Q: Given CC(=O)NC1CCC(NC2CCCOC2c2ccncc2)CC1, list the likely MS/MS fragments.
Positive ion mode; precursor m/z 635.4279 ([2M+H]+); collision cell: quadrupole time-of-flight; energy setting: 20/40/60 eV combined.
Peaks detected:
m/z 70.0659=7%  92.0501=6%  209.1659=15%  318.2176=100%
